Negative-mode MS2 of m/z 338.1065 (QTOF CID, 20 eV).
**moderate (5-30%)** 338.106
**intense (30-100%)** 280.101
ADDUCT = [M-H]-
NEUTRAL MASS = 339.1140
FORMULA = C16H21NO5S
FRAGMENTS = 280.101 C14H18NO3S-
RDBE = 7
SMILES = O=C(O)COc1ccc(S(=O)(=O)N2CCC3CCCCC32)cc1
